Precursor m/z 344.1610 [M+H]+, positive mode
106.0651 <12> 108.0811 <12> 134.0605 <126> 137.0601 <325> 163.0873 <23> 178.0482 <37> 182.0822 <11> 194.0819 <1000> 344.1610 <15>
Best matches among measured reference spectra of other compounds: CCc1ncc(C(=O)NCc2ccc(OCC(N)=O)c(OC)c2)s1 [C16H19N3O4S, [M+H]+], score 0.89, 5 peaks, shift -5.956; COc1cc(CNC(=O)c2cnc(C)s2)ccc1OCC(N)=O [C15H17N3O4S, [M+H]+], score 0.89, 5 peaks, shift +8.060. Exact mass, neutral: 343.1532. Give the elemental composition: C18H21N3O4. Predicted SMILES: COc1cc(CNC(=O)c2cccn2C2CC2)ccc1OCC(N)=O. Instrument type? Bruker timsTOF Pro 2. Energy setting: 20 eV. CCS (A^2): 183.0.
